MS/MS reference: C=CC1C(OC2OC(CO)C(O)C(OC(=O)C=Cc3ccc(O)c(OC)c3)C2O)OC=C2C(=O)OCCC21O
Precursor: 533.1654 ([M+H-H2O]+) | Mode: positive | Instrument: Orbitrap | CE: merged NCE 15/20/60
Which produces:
HIGH: [145.028 [C9H5O2+], 177.055 [C10H9O3+]]
MID: [117.033 [C8H5O+], 195.065 [C10H11O4+], 339.108 [C16H19O8+]]
LOW: [89.038 [C7H5+], 97.028 [C5H5O2+], 147.044 [C9H7O2+], 149.060 [C9H9O2+]]
